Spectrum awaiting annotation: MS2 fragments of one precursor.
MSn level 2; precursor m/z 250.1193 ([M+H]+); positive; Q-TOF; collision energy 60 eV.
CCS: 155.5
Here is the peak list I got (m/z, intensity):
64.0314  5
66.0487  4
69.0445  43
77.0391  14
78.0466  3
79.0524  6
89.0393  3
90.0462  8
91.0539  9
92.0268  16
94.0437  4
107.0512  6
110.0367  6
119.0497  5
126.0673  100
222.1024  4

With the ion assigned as [M+H]+, the free molecule has mass 250.1193 - 1.0073 = 249.1120.
Accurate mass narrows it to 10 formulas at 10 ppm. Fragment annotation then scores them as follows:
C9H16FN3O4 -1.8 ppm, 84%
C12H15N3O3 +2.7 ppm, 100%
C7H16ClN7O +6.2 ppm, 76%
C10H12FN7 -7.2 ppm, 93%
C12H15F4N -8.2 ppm, 63%
The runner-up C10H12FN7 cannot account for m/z 107.0512, which C12H15N3O3 explains as C7H7O+.
Taking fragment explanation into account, C12H15N3O3 ranks highest (+2.7 ppm; RDBE 7).
Given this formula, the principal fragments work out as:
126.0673 C5H8N3O+, loss of C7H8O2
92.0268 C4H2N3+, loss of C8H14O3
91.0539 C7H7+, loss of C5H9N3O3
90.0462 C7H6+, loss of C5H10N3O3
77.0391 C6H5+, loss of C6H11N3O3; phenyl
Suggested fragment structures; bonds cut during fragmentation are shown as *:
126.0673 *CCn1ncn(C)c1=O
77.0391 *c1cccc(*)c1
With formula C12H15N3O3, the structure that explains the spectrum is COc1cccc(OCCn2ncn(C)c2=O)c1.
